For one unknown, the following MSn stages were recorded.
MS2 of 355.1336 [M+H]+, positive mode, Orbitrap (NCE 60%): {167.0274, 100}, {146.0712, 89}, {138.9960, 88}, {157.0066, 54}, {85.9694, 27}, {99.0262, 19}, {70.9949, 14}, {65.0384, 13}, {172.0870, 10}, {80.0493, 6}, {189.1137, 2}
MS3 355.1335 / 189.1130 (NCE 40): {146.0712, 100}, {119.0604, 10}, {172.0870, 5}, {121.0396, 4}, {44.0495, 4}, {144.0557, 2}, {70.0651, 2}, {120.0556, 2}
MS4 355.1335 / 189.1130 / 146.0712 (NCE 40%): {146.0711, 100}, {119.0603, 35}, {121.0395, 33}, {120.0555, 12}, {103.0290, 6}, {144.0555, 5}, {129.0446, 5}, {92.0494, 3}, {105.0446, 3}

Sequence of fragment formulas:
C17H19N6OS+, minus C7H6N2OS gives C10H13N4+, minus C2H5N gives C8H8N3+
Question: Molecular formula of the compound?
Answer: C17H18N6OS
Question: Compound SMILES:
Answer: N#Cc1ccc(N2CCN(C(=O)Nc3nc(C4CC4)cs3)CC2)nc1
Question: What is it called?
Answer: 4-(5-cyanopyridin-2-yl)-N-(4-cyclopropyl-1,3-thiazol-2-yl)piperazine-1-carboxamide
